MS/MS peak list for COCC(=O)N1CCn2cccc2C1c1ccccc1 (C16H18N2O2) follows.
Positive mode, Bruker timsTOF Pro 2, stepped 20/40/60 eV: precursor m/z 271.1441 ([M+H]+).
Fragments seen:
peakList = [
    (91.0558, 14),
    (106.0662, 26),
    (108.0816, 20),
    (116.0717, 100),
    (128.0631, 11),
    (129.0703, 10),
    (156.0817, 100),
    (166.0872, 48),
    (194.0972, 11),
    (211.1238, 56),
    (271.1447, 86)
]
